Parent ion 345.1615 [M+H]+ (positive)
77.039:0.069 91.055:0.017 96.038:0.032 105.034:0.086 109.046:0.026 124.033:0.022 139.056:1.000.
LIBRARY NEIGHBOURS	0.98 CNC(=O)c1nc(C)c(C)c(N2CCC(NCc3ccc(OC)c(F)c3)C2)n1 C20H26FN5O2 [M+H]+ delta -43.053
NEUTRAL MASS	344.1536
FORMULA	C19H21FN2O3
PRECURSOR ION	C19H22FN2O3+
SMILES	COc1ccc(CNc2ccc(C(=O)N3CCOCC3)cc2)cc1F
INSTRUMENT	Bruker timsTOF Pro 2
COLLISION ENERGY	60 eV
CCS	188.9
